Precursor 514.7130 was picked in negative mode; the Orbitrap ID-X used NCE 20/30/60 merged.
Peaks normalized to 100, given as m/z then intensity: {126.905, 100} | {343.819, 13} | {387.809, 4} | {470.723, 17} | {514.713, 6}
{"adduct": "[M-H]-", "formula": "C7H3I3O3", "name": "3-Hydroxy-2,4,6-triiodobenzoic acid", "smiles": "O=C(O)c1c(I)cc(I)c(O)c1I"}
